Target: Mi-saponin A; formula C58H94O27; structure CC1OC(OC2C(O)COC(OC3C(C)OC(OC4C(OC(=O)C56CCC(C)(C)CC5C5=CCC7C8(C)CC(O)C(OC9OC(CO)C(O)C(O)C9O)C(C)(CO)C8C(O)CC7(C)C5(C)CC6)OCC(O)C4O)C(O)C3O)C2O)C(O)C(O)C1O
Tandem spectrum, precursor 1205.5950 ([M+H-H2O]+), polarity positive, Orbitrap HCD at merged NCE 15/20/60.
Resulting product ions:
strong (>30%): 451.322 469.332 279.108 111.044 83.049 293.124 85.028 439.321 225.076 405.317 433.312 129.054 119.085 243.086 97.028
medium (5-30%): 71.049 147.065 309.119 105.070 177.164
